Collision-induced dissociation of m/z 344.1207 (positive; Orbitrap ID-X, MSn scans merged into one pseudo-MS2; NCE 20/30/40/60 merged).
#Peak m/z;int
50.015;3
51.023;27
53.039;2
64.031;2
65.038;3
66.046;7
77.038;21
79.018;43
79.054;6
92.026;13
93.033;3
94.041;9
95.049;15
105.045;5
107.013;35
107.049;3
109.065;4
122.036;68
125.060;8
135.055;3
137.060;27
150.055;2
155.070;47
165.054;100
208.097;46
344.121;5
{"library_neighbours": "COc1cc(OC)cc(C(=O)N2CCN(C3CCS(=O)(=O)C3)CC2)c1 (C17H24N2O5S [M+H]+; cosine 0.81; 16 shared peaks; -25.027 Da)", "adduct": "[M+H]+", "formula": "C15H16F3N3O3", "diagnostic_ions": "77.038 = phenyl", "rdbe": "8", "smiles": "COc1cc(OC)cc(C(=O)NCCn2ccc(C(F)(F)F)n2)c1"}
